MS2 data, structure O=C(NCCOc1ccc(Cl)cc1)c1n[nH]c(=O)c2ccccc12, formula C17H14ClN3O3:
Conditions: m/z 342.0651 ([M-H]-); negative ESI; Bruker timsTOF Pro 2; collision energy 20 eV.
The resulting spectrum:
strong (>30%): 214.0622 145.0409
medium (5-30%): 126.9961 342.0666
Ion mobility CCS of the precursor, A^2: 186.2
